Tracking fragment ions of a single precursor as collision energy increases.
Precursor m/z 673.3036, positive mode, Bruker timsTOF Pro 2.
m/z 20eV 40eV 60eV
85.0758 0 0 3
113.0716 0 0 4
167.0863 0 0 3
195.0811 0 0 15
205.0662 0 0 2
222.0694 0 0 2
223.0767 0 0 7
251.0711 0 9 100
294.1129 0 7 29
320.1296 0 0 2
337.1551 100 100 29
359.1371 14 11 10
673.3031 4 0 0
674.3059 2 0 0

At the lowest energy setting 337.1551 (C20H21N2O3+) is the base peak; at the highest, 251.0711 (C16H11O3+) is.
1. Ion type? [2M+H]+
2. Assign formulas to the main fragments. 337.1551 C20H21N2O3+; 294.1129 C18H16NO3+; 251.0711 C16H11O3+; 195.0811 C14H11O+
3. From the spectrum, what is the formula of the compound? C20H20N2O3
4. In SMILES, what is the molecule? COc1ccccc1-c1cccc2cc(C(=O)N3CCNCC3)oc12
